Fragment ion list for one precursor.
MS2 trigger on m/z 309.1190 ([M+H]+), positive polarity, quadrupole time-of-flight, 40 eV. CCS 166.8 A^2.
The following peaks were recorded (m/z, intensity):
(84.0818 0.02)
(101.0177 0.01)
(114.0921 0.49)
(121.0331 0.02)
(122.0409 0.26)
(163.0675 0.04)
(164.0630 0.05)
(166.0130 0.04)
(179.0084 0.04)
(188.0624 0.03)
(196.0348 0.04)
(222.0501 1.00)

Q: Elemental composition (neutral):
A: C14H17FN4OS
Q: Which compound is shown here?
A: 4-(2-{[5-(2-fluorophenyl)-4H-1,2,4-triazol-3-yl]sulfanyl}ethyl)morpholine
Q: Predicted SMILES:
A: Fc1ccccc1-c1nnc(SCCN2CCOCC2)[nH]1
